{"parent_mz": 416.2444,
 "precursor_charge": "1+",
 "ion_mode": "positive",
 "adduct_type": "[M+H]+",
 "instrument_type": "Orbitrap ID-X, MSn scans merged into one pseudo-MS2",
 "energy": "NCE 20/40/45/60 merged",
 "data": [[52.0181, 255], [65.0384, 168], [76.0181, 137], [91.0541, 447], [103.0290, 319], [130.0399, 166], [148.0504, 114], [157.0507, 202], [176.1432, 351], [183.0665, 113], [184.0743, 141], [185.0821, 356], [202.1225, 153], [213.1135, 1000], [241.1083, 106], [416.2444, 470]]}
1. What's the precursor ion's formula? C25H30N5O+
2. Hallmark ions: 91.0541 = benzyl/tropylium
3. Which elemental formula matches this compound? C25H29N5O
4. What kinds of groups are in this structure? amide, benzene ring, pyridine, piperidine
5. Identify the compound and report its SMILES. O=C(C1CCCN(c2cnc3nccnc3c2)C1)N1CCC(Cc2ccccc2)CC1
6. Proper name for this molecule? 3-(4-BENZYLPIPERIDINE-1-CARBONYL)-1-{PYRIDO[2,3-B]PYRAZIN-7-YL}PIPERIDINE
